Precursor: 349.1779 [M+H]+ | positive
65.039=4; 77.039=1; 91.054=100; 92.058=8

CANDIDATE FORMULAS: C8H23ClF2N10O (-1.9 ppm), C19H20N6O (+2.2 ppm), C9H26F2N8S2 (+4.7 ppm), C15H25F5O3 (-5.1 ppm), C18H24N2O5 (+6.0 ppm); 54 CHNOPSFCl formulas within 10 ppm
FORMULA: C19H20N6O
FRAGMENTS: 91.054 C7H7+, 65.039 C5H5+
DIAGNOSTIC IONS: 91.054 = benzyl/tropylium
RDBE: 13
SMILES: OC1C2CC3CN(c4ncnc5c4nnn5Cc4ccccc4)C1C3C2
NAME: 4-{3-benzyl-3H-[1,2,3]triazolo[4,5-d]pyrimidin-7-yl}-4-azatricyclo[4.2.1.0,3,7]nonan-2-ol
INSTRUMENT: Bruker timsTOF Pro 2
COLLISION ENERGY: 60 eV
CCS: 184.5
